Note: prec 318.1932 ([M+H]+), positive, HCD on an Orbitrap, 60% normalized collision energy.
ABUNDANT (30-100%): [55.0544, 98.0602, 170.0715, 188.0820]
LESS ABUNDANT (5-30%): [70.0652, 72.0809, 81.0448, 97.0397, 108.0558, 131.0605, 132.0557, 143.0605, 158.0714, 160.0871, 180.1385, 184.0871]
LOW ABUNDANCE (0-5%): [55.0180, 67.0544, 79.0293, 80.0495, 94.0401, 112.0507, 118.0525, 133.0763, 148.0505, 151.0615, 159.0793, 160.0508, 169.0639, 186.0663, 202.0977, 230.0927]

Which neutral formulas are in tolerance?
C11H26F3N5S (-0.6 ppm), C13H24FN5O3 (-1.2 ppm), C8H25ClFN9O (+1.5 ppm), C16H23N5O2 (+2.4 ppm), C13H27ClF3N3 (+4.3 ppm); 9 CHNOPSFCl formulas within 5 ppm
Empirical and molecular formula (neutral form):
C16H23N5O2
rdbe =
8
Best-matching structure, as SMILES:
NC(=O)c1nccnc1N1CCC(CC(=O)N2CCCC2)CC1
